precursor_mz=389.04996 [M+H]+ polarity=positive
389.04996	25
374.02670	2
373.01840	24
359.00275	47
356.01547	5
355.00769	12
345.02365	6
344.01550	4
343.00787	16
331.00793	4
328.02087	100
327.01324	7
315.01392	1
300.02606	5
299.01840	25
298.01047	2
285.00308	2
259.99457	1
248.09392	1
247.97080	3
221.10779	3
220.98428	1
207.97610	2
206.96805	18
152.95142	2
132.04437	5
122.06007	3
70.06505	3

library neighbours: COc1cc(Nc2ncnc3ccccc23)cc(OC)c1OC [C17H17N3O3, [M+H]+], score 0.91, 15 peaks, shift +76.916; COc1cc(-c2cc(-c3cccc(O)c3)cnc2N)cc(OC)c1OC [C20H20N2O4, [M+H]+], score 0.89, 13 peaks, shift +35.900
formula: C18H17BrN2O3
smiles: COc1cc(Nc2ccnc3ccc(Br)cc23)cc(OC)c1OC
name: SGC-GAK-1
instrument: Orbitrap ID-X
collision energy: NCE 45
